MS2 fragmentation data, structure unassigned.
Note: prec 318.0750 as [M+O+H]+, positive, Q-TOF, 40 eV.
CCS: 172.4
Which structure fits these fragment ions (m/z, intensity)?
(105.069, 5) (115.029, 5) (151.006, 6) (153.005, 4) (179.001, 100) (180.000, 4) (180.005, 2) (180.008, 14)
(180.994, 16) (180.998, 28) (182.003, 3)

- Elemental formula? C14H12ClN5O
- Groups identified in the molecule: amide; pyridine; imidazole; pyrazole; aryl chloride
- Compound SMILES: O=C(c1cnn2cccc(Cl)c12)N1CCc2nc[nH]c2C1
- Name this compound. 4-chloro-3-{3H,4H,5H,6H,7H-imidazo[4,5-c]pyridine-5-carbonyl}pyrazolo[1,5-a]pyridine
